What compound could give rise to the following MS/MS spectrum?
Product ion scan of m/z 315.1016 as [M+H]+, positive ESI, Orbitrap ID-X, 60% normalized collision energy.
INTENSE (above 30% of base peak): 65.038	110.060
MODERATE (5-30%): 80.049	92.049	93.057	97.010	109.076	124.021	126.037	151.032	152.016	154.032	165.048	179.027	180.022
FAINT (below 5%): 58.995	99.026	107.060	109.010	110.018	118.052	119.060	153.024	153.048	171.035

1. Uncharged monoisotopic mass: 314.0950
2. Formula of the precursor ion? C14H15N6OS+
3. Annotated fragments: 154.032 C7H8NOS+; 152.016 C7H6NOS+; 126.037 C6H8NS+; 124.021 C6H6NS+; 109.076 C6H9N2+; 93.057 C6H7N+; 92.049 C6H6N+; 80.049 C5H6N+
4. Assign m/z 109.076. C6H9N2+
5. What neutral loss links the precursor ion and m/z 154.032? C7H7N5
6. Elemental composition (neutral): C14H14N6OS
7. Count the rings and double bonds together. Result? 11
8. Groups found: amide, pyridine, thiophene
9. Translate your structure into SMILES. Cc1sc(-n2cnnn2)c(C(=O)NCc2ccccn2)c1C
